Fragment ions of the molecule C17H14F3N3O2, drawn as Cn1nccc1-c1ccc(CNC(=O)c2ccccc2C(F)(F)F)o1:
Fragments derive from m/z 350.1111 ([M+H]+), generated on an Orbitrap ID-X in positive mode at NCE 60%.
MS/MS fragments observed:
strong (>30%): 161.0709 173.0209
medium (5-30%): 147.0551 133.0758 145.0258 106.0649 79.0540 104.0493 118.0523
weak (<5%): 134.0598 92.0493 109.0395
